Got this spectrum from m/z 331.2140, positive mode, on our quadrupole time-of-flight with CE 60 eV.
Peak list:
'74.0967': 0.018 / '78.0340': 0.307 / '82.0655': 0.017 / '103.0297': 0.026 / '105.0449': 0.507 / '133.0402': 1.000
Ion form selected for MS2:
[M+H]+
Neutral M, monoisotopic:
330.2056
Give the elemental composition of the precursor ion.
C18H27N4O2+
Which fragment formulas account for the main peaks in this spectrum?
133.0402 C7H5N2O+, 105.0449 C6H5N2+, 78.0340 C5H4N+
The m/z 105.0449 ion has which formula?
C6H5N2+
Identify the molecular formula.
C18H26N4O2
Equivalents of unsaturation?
8
State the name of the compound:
2-[1-(4-cyano-1-methyl-1H-pyrrole-2-carbonyl)piperidin-4-yl]-N-methyl-N-(propan-2-yl)acetamide
Top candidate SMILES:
CC(C)N(C)C(=O)CC1CCN(C(=O)c2cc(C#N)cn2C)CC1
